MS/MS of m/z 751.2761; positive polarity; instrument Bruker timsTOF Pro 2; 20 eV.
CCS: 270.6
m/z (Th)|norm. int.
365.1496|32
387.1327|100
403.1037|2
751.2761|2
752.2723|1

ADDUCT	[2M+Na]+
NEUTRAL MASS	364.1423
FORMULA	C21H20N2O4
FRAGMENTS	387.1327 C21H20N2NaO4+
